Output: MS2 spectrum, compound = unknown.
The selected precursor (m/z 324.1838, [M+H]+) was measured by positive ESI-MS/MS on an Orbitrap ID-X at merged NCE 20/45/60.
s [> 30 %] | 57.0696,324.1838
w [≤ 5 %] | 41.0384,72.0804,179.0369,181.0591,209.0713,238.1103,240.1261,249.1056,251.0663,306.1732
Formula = C17H26ClN3O
Smiles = c1(N2CCN(CC)CC2)c(Cl)cccc1NC(=O)C(C)(C)C
